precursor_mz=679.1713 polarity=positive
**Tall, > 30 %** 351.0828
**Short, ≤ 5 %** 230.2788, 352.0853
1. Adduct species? [2M+Na]+
2. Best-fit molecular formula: C14H20N2O3S2
3. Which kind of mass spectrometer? Bruker timsTOF Pro 2
4. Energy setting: 40 eV
5. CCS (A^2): 261.4
